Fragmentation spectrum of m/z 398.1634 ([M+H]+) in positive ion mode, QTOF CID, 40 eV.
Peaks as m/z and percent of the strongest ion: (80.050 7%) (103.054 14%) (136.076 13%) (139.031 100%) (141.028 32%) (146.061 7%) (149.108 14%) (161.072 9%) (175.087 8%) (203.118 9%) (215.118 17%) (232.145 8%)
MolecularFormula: C22H24ClN3O2
Canonical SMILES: CC(C(=O)NCC1CC(=O)N(C2CC2)C1c1ccncc1)c1ccccc1Cl
